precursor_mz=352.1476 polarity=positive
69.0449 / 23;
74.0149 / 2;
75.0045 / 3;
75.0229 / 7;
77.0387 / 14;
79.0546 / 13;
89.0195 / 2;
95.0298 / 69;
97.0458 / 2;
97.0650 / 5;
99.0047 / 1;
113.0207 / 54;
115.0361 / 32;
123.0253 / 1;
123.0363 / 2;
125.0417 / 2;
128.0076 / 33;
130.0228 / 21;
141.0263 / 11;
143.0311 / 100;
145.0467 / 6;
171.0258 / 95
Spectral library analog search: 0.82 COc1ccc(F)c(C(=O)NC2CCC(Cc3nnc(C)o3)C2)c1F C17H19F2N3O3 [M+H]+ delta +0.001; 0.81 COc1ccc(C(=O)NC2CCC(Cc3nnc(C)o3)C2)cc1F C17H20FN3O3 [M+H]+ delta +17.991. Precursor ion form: [M+H]+. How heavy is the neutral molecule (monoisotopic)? 351.1394. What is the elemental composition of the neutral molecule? C17H19F2N3O3. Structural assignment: COc1cc(C(=O)NC2CC(Cn3ccnc3)CC2O)cc(F)c1F. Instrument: Bruker timsTOF Pro 2. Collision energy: 60 eV. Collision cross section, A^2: 187.9.
